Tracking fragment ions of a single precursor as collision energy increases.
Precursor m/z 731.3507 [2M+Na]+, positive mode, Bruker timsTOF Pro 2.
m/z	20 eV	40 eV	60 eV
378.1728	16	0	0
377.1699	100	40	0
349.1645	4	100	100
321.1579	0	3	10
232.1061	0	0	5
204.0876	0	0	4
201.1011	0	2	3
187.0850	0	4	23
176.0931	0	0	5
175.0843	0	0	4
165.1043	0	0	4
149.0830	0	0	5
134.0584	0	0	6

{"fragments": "377.1699 C18H22N6NaO2+; 187.0850 C9H12N2NaO+", "formula": "C18H22N6O2", "smiles": "Cc1ccc(-c2nnn(CC(=O)N3CCCC3C(=O)NC3CC3)n2)cc1"}
